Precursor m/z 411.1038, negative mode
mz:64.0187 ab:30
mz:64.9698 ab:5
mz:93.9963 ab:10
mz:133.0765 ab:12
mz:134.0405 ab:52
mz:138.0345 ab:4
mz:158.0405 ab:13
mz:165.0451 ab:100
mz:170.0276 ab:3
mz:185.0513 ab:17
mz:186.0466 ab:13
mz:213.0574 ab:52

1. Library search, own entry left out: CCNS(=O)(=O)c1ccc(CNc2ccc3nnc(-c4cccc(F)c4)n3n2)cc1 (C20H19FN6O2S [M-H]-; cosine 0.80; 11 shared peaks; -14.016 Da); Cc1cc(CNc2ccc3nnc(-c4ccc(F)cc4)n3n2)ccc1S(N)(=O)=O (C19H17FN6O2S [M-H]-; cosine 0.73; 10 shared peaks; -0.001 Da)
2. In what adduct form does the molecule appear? [M-H]-
3. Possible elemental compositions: C14H24ClF3O8 (-0.3 ppm), C19H17FN6O2S (-1.7 ppm), C13H28Cl2F2N4S2 (+2.5 ppm), C11H26Cl2N4O8 (-4.1 ppm), C10H24F3N6O2PS2 (+4.6 ppm); 115 CHNOPSFCl formulas within 5 ppm
4. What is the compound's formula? C19H17FN6O2S
5. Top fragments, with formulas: 170.0276 C7H8NO2S-, 93.9963 CH4NO2S-, 64.9698 HO2S-
6. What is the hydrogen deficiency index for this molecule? 14
7. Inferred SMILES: c1ccc(-c2nnc3ccc(NCc4ccc(S(=O)(=O)NC)cc4)nn23)c(F)c1
8. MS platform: Orbitrap ID-X
9. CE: 60% (normalized)
